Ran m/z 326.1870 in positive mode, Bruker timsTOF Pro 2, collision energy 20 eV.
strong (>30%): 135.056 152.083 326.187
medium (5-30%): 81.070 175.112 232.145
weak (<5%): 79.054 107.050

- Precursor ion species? [M+H]+
- Chemical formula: C19H23N3O2
- Identify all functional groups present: amide, benzene ring, pyrazole
- Which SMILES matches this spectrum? O=C(NC1CCC(Oc2ccccc2)CC1)c1cc(C2CC2)[nH]n1
